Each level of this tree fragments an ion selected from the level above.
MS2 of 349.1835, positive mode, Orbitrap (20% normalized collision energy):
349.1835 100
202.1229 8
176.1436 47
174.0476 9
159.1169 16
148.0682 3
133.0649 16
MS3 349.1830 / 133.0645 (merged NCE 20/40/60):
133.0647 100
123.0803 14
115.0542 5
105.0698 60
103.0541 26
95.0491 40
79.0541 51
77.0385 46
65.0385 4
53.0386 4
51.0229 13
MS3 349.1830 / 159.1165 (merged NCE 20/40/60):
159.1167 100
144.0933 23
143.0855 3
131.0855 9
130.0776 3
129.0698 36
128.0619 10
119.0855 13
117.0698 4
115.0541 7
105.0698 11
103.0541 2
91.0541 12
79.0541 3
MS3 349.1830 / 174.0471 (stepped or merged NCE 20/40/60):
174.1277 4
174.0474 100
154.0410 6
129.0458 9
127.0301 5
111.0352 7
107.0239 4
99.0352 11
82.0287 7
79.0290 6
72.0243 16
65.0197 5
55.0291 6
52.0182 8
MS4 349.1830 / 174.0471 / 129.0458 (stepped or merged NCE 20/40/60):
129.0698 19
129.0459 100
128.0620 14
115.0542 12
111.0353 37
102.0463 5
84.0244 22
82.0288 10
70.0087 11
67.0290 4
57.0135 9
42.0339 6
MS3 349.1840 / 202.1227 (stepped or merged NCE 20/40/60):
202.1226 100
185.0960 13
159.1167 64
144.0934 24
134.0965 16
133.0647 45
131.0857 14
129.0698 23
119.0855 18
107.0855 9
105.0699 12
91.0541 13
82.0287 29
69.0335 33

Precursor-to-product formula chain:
C18H23F2N4O+, minus C6H8F2N4O gives C12H15+
C18H23F2N4O+, minus C12H17N gives C6H6F2N3O+, minus CFN gives C5H6FN2O+
C18H23F2N4O+, minus C5H7F2N3 gives C13H16NO+
What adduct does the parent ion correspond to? [M+H]+. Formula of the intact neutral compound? C18H22F2N4O. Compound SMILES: c1nn(CC(F)F)cc1NC(=O)N1CCC(c2cc(C)cc(C)c2)C1.
